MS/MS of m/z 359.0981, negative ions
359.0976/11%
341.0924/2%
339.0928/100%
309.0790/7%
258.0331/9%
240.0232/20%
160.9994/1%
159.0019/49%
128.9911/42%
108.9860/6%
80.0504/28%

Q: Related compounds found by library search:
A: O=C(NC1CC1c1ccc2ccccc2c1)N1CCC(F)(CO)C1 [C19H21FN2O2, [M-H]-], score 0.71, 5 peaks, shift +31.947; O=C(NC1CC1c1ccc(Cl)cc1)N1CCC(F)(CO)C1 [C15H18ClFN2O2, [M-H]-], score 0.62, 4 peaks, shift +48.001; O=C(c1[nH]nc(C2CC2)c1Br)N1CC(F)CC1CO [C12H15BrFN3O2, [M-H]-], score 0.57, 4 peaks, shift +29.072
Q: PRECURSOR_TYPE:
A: [M-H]-
Q: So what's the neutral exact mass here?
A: 360.1052
Q: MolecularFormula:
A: C16H19ClF2N2O3
Q: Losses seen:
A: FH (hydrogen fluoride) to 339.0928
Q: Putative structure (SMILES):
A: O=C(NC1CCOC1c1ccc(Cl)c(F)c1)N1CCC(F)(CO)C1
Q: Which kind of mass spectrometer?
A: Bruker timsTOF Pro 2
Q: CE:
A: stepped 20/40/60 eV
Q: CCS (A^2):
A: 178.9
